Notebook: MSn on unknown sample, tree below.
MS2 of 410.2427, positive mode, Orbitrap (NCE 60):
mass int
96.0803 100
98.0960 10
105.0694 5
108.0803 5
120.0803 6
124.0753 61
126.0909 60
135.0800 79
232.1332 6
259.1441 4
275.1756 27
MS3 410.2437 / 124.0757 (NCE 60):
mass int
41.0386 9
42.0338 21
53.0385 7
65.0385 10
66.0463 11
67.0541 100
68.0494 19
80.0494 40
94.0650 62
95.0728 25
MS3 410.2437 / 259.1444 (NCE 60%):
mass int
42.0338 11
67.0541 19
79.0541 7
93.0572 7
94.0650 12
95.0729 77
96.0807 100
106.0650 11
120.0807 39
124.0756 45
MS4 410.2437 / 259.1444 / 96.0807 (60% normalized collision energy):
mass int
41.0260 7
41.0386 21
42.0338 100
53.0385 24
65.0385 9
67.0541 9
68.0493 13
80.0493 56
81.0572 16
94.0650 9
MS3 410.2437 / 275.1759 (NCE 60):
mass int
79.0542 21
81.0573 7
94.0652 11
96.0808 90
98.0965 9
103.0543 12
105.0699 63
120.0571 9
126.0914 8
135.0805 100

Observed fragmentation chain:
C24H32N3O3+, minus C17H22N2O2 gives C7H10NO+
C24H32N3O3+, minus C9H13NO gives C15H19N2O2+, minus C9H9NO2 gives C6H10N+
C24H32N3O3+, minus C8H9NO gives C16H23N2O2+
Q: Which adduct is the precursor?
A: [M+H]+
Q: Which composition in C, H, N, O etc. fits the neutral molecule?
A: C24H31N3O3
Q: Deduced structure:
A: COc1ccc(CCNC(=O)C2CCN(CC(=O)Nc3ccc(C)cc3)CC2)cc1
